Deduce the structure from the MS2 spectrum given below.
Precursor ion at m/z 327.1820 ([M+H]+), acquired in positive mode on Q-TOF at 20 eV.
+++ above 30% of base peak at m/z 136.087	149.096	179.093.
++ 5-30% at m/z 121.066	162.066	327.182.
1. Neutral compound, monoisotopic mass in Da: 326.1743
2. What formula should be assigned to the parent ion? C18H23N4O2+
3. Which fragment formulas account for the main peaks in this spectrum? 179.093 C8H11N4O+; 162.066 C8H8N3O+; 149.096 C10H13O+; 136.087 C7H10N3+
4. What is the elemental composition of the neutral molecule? C18H22N4O2
5. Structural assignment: COc1ccccc1C(C)(C)NC(=O)Nc1ccc(C2CC2)nn1
